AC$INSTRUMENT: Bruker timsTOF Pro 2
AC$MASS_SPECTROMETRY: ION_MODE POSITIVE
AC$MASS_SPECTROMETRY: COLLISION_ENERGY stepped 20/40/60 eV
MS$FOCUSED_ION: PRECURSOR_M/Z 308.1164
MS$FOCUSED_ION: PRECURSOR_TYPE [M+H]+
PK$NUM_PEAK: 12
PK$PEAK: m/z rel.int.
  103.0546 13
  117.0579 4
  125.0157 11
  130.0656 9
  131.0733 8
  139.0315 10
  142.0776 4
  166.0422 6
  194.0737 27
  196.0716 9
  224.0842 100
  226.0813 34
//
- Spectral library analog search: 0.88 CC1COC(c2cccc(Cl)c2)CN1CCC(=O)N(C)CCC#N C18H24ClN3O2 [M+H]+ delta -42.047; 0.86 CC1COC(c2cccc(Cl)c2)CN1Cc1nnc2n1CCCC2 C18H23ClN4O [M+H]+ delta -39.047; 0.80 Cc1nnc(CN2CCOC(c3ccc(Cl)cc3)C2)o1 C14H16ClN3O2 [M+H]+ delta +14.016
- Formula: C15H18ClN3O2
- Enter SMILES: Cc1nnc(CN2CC(c3cccc(Cl)c3)OCC2C)o1
- What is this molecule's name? 2-(3-chlorophenyl)-5-methyl-4-[(5-methyl-1,3,4-oxadiazol-2-yl)methyl]morpholine
